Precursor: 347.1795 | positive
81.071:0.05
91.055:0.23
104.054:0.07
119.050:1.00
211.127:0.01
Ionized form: [M+H]+
Formula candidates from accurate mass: C19H26N2O2S (+2.1 ppm), C11H22N8O5 (+2.6 ppm), C18H28ClFO3 (+3.2 ppm); 57 CHNOPSFCl formulas within 10 ppm
Which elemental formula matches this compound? C19H26N2O2S
Which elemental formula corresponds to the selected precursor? C19H27N2O2S+
Suggested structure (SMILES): Cc1ccc(C(=O)NC2CCC(C(=O)N3CCSCC3)CC2)cc1
Instrument: Bruker timsTOF Pro 2
Energy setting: 40 eV
Collision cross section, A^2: 189.2
